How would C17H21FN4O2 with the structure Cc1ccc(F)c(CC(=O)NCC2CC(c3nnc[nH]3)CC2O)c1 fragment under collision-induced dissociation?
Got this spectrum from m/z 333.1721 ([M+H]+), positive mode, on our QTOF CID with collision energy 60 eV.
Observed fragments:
> 30 %: [120.056, 123.061 [C8H8F+], 133.064 [C9H9O+], 148.088]
5–30 %: [77.039, 79.055 [C6H7+], 94.066, 103.055]
Ion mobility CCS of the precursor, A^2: 180.0
